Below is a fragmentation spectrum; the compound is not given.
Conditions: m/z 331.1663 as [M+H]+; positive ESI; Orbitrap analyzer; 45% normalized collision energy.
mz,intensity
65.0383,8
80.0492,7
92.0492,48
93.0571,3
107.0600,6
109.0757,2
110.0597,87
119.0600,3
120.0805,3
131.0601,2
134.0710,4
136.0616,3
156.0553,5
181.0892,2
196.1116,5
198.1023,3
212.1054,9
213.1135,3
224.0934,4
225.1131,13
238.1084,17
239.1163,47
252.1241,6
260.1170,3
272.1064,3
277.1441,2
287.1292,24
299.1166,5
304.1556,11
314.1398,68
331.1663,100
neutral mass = 330.1593
precursor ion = C19H19N6+
formula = C19H18N6
groups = benzene ring, pyridine, pyrazole, pyrimidine
smiles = Cc1ccc(-n2ncc3c(NCc4ccccn4)ncnc32)cc1C
